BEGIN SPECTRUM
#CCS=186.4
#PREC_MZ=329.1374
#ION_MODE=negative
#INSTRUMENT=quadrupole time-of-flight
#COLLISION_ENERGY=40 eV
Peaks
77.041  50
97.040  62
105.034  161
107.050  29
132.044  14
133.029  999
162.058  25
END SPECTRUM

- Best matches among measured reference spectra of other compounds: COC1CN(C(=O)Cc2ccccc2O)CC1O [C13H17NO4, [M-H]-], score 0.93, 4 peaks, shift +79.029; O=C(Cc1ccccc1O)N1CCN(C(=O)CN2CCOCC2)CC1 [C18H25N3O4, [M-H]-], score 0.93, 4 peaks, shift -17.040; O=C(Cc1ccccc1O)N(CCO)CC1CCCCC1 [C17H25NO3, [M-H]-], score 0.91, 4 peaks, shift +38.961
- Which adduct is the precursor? [M-H]-
- Which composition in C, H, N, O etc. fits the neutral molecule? C15H18N6O3
- What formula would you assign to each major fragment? 133.029 C8H5O2-; 105.034 C7H5O-; 77.041 C6H5-
- What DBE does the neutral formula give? 10
- SMILES: COc1ccccc1C(=O)N1CCN(C(=O)Cn2cnnn2)CC1
